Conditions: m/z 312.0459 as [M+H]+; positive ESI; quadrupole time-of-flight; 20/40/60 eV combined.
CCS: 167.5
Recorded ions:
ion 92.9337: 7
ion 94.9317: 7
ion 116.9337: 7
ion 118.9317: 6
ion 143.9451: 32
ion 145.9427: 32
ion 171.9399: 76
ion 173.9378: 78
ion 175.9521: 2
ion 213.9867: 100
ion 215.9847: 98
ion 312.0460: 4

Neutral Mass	311.0382
Precursor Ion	C11H15BrN5O+
Fragments	213.9867 C8H9BrNO+; 171.9399 C5H3BrNO+; 143.9451 C4H3BrN+
Formula	C11H14BrN5O
Rdbe	7
Groups	amide; aryl bromide
Smiles	Cc1nc(NC(=O)c2cc(Br)cn2C(C)C)n[nH]1
